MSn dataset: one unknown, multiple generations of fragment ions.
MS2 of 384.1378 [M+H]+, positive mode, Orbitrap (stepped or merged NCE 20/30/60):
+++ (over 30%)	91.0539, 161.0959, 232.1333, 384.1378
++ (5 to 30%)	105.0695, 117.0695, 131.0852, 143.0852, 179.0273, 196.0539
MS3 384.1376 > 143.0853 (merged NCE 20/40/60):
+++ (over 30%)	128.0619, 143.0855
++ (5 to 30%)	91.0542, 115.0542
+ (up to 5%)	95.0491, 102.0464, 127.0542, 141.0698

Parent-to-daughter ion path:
C20H22N3O3S+ -(C9H11N3O3S)-> C11H11+
formula	C20H21N3O3S
smiles	O=c1c2sccc2ncn1CCNC(=O)C1(c2ccccc2)CCOCC1
